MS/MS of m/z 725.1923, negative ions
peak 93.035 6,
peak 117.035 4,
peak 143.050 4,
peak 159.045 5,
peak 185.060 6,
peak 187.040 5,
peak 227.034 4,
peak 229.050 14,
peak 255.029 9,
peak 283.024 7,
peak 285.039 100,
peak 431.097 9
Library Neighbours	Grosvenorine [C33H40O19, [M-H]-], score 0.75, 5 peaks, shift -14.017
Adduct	[M-H]-
Neutral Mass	726.2007
Formula	C32H38O19
Fragments	431.097 C21H19O10-, 285.039 C15H9O6-, 255.029 C14H7O5-
Class	Flavonoid glycosides
Groups	phenol, alcohol, glycoside, benzene ring
Smiles	o1c(-c2ccc(O)cc2)c(OC2OC(CO)C(OC3OC(CO)C(O)C(O)C3O)C2O)c(=O)c2c(O)cc(OC3OC(C)C(O)C(O)C3O)cc12
Instrument	Orbitrap ID-X, MSn scans merged into one pseudo-MS2
Collision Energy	NCE 20/30/40/60 merged
